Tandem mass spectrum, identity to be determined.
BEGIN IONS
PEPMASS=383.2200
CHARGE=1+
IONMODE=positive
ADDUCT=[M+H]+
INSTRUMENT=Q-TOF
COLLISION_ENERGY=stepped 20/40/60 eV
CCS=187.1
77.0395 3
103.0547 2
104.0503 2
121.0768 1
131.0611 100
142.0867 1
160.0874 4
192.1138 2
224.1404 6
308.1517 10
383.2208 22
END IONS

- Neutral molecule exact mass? 382.2117
- Ion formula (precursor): C20H27N6O2+
- Precursor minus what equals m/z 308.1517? C3H9NO
- Elemental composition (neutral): C20H26N6O2
- Any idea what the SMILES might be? c1nn(C)cc1C1C(CNCc2cccc3cn[nH]c23)CC(=O)N1CCOC
